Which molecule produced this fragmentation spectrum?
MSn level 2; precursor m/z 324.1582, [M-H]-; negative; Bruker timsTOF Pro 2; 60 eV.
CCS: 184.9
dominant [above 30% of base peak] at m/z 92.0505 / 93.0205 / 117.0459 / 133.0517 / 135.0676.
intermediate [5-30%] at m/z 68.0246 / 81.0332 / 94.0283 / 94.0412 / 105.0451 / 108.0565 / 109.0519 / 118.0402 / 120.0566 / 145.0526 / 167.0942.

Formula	C16H19N7O
Smiles	COC1CC(c2ncn[nH]2)N(Cc2cnn(-c3ccccc3)n2)C1
